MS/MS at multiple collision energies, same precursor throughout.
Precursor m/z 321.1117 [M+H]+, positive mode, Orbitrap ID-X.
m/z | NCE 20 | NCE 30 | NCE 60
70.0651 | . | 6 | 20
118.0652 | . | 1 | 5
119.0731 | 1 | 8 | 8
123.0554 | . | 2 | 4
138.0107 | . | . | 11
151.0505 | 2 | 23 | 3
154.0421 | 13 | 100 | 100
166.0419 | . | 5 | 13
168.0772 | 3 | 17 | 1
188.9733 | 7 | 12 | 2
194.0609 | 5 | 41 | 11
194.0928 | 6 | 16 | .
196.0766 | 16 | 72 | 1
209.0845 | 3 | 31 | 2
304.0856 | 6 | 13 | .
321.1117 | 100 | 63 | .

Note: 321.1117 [C15H18ClN4O2+] is the top peak at low CE, replaced by 154.0421 [C8H9ClN+] once the energy is high.
FRAGMENTS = 304.0856 C15H15ClN3O2+; 209.0845 C11H14ClN2+; 194.0928 C9H12N3O2+; 168.0772 C7H10N3O2+; 166.0419 C9H9ClN+; 154.0421 C8H9ClN+; 151.0505 C7H7N2O2+; 138.0107 C7H5ClN+
FORMULA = C15H17ClN4O2
SMILES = O=c1cc(CN2CCN(c3ccc(Cl)cc3)CC2)[nH]c(=O)[nH]1
